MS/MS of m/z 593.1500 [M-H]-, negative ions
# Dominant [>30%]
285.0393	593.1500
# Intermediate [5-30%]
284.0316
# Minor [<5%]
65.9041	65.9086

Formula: C27H30O15
Precursor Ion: C27H29O15-
Fragments: 285.0393 C15H9O6-, 284.0316 C15H8O6-
Class: Flavonoid glycosides
Groups: phenol, alcohol, glycoside, benzene ring
Smiles: CC1OC(OC2C(O)C(CO)OC(Oc3c(-c4ccc(O)cc4)oc4cc(O)cc(O)c4c3=O)C2O)C(O)C(O)C1O
Name: 3''-O-L-Rhamnopyranosylastragalin
Reported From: Peltophorum pterocarpum, Justicia laevilinguis and others
Instrument: Orbitrap ID-X
Collision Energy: 20% (normalized)
